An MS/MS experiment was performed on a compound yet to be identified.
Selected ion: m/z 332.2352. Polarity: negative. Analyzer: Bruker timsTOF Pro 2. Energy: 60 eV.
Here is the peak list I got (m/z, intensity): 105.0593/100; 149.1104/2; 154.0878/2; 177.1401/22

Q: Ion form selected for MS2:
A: [M-H]-
Q: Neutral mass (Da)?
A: 333.2416
Q: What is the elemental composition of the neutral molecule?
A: C19H31N3O2
Q: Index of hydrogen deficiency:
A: 6
Q: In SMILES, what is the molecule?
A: c1c(CN(CC)CC)cccc1NC(=O)C(C)NC(=O)C(C)(C)C
Q: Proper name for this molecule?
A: N-[1-({3-[(diethylamino)methyl]phenyl}carbamoyl)ethyl]-2,2-dimethylpropanamide
